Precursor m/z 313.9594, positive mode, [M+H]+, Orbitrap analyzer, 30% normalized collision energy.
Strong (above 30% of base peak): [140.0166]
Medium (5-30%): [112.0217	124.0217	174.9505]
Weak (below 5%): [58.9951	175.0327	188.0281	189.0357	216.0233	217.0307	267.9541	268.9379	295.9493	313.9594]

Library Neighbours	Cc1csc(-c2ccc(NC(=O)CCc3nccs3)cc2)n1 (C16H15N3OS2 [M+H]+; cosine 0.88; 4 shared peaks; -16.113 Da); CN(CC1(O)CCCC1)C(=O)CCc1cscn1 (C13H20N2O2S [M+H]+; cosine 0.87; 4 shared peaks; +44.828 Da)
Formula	C10H8BrN3O2S
Precursor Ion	C10H9BrN3O2S+
Fragments	295.9493 C10H7BrN3OS+, 174.9505 C4H4BrN2O+, 140.0166 C6H6NOS+, 124.0217 C6H6NS+, 112.0217 C5H6NS+
Smiles	O(c1ncc(Br)cn1)C1(c2nccs2)COC1
